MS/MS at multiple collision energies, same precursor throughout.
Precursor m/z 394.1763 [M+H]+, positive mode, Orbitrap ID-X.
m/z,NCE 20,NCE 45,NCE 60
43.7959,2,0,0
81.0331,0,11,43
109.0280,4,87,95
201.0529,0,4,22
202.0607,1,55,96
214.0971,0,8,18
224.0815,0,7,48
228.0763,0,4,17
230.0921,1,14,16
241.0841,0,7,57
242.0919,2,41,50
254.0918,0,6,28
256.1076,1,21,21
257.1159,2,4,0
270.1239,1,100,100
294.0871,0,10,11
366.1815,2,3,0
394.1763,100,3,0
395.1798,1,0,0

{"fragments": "294.0871 C16H12N3O3+; 256.1076 C14H14N3O2+; 254.0918 C14H12N3O2+; 242.0919 C13H12N3O2+; 230.0921 C12H12N3O2+; 228.0763 C12H10N3O2+; 224.0815 C13H10N3O+; 214.0971 C12H12N3O+", "formula": "C22H23N3O4", "smiles": "C=C(C)COc1ccc(-c2nc(N)ncc2Oc2ccccc2OCC)c(O)c1"}
